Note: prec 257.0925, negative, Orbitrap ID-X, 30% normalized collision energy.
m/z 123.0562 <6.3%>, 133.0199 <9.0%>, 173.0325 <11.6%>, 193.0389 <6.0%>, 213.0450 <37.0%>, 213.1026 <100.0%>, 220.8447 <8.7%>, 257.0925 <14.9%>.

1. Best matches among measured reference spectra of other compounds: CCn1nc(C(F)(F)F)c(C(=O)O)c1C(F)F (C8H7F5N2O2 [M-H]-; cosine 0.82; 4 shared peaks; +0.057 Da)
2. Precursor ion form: [M-H]-
3. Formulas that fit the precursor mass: C9H15ClN6O (+0.7 ppm), C8H15N6O2P (+1.4 ppm), C14H14N2O3 (-2.6 ppm), C6H16ClFN6O2 (-3.7 ppm), C14H17ClF2 (+4.2 ppm); 10 CHNOPSFCl formulas within 5 ppm
4. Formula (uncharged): C14H14N2O3
5. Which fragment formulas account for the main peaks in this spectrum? 213.1026 C13H13N2O-; 123.0562 C6H7N2O-
6. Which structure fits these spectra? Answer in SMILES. Cc1cc(NC(=O)c2cccn2C)ccc1C(=O)O
